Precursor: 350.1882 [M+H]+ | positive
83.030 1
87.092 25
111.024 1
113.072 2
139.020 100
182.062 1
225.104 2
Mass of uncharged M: 349.1802
Formulas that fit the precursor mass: C10H26ClF2N7O2 (+1.3 ppm), C18H24FN3O3 (+2.2 ppm), C14H28F4NO2P (+4.4 ppm), C11H27N9S2 (-6.2 ppm); 39 CHNOPSFCl formulas within 10 ppm
Suggest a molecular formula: C18H24FN3O3
2D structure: O=C(NC1CCCCC1)N1CCN(C(=O)c2ccc(O)cc2F)CC1
Which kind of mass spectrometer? Bruker timsTOF Pro 2
Energy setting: 40 eV
CCS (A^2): 183.1
